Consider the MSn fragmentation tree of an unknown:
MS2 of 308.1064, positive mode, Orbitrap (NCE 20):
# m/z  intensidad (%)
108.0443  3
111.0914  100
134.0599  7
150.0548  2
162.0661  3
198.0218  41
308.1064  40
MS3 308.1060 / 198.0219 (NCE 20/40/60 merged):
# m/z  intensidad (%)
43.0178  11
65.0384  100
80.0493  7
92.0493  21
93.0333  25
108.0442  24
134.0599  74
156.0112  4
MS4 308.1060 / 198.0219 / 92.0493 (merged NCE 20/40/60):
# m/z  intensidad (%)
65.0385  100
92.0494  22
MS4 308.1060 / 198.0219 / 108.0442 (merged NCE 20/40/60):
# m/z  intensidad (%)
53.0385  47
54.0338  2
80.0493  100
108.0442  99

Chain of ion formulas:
C14H18N3O3S+, minus C6H10N2 gives C8H8NO3S+, minus C2H2O3S gives C6H6N+
Ion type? [M+H]+
From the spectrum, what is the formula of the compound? C14H17N3O3S
Structure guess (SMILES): CCc1nc(C)cn1S(=O)(=O)c1ccc(NC(C)=O)cc1
